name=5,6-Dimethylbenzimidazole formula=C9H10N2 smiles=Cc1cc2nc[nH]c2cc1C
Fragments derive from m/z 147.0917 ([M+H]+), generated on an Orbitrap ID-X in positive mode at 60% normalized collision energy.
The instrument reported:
**>30%** 132.068 [C8H8N2+]	131.060 [C8H7N2+]	147.092 [C9H11N2+]
**5-30%** 120.081	145.076	91.054	93.070
